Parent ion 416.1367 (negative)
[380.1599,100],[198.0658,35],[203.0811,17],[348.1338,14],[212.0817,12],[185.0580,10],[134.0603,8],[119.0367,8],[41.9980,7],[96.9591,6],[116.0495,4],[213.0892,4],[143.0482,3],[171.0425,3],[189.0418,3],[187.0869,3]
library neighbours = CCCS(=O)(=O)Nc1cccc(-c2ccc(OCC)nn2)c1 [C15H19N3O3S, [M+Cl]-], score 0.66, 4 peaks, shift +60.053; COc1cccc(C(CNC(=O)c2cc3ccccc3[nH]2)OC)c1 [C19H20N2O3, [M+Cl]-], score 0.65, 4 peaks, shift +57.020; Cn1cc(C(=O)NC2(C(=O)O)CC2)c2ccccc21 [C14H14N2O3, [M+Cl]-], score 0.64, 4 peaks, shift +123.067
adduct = [M+Cl]-
candidate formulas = C20H26F2NO2P (+1.0 ppm), C14H28FN5O2S2 (+1.2 ppm), C19H25F2N3OS (-3.5 ppm), C21H23N3O4 (-4.1 ppm), C13H25ClFN7O3 (-4.8 ppm); 40 CHNOPSFCl formulas within 5 ppm
formula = C21H23N3O4
diagnostic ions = 41.9980 = cyanate
smiles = COC(=O)C(Cc1ccccc1)NC(=O)c1cc(C(C)C)nc2onc(C)c12
name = EiM08-20111
instrument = Orbitrap ID-X
collision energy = NCE 15/20/60 merged
